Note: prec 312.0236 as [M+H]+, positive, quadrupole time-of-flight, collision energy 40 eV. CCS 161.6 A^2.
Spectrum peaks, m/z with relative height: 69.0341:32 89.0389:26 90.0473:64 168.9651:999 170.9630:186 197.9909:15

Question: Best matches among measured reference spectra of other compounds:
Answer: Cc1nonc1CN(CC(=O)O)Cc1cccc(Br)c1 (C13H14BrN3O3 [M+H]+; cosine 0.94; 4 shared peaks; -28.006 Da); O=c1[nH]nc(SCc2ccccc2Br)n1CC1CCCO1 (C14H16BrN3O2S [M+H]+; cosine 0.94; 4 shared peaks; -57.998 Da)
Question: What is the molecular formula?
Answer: C13H14BrNO3
Question: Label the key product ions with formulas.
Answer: 168.9651 C7H6Br+, 90.0473 C7H6+, 69.0341 C4H5O+
Question: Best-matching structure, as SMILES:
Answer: O=C(O)CN(Cc1cccc(Br)c1)C(=O)C1CC1
Question: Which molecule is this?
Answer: 2-{N-[(3-bromophenyl)methyl]-1-cyclopropylformamido}acetic acid
